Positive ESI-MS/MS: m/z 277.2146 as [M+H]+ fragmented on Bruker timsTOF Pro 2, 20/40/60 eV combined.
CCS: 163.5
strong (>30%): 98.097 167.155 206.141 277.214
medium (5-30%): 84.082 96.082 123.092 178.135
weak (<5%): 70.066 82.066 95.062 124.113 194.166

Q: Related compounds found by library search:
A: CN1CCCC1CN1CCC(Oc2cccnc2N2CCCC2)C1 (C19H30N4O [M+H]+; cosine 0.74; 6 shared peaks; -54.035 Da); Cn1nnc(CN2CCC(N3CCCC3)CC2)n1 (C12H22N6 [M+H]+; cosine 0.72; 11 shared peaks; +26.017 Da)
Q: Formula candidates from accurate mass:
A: C11H25FN6O (-0.2 ppm), C14H24N6 (+3.9 ppm), C18H28O2 (-5.8 ppm), C13H28N2O4 (+8.7 ppm); 8 CHNOPSFCl formulas within 10 ppm
Q: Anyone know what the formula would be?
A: C14H24N6
Q: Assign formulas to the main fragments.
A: 206.141 C10H16N5+; 167.155 C10H19N2+; 98.097 C6H12N+
Q: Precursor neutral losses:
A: C4H9N (pyrrolidine) to 206.141
Q: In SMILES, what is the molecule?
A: C1CC(N2CCCC2)CN(Cc2nnnn2C2CC2)C1
Q: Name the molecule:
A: 1-[(1-cyclopropyl-1H-1,2,3,4-tetrazol-5-yl)methyl]-3-(pyrrolidin-1-yl)piperidine
